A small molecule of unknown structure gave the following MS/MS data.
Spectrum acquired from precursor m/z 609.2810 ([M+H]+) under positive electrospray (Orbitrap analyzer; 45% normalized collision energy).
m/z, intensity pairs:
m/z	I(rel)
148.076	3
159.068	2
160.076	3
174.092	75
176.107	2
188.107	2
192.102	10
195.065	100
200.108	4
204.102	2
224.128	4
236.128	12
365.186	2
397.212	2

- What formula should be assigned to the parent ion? C33H41N2O9+
- MolecularFormula: C33H40N2O9
- DBE: 15
- Chemotaxonomic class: Alkaloids and derivatives / Yohimbine alkaloids
- Substance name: reserpine
- Which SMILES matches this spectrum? COC(=O)C1C2CC3c4[nH]c5cc(OC)ccc5c4CCN3CC2CC(OC(=O)c2cc(OC)c(OC)c(OC)c2)C1OC
